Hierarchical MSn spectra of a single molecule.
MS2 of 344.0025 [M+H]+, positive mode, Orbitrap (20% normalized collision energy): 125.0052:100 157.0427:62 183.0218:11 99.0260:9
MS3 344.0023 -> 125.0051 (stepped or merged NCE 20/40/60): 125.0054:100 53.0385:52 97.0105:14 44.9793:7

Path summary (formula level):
C13H12Cl2N3O2S+ -(C7H7Cl2N3O)-> C6H5OS+
1. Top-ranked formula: C13H11Cl2N3O2S
2. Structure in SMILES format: Cc1ccsc1C(=O)NNC(=O)Nc1ccc(Cl)c(Cl)c1
3. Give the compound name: N-(3,4-dichlorophenyl)-2-[(3-methylthien-2-yl)carbonyl]hydrazinecarboxamide
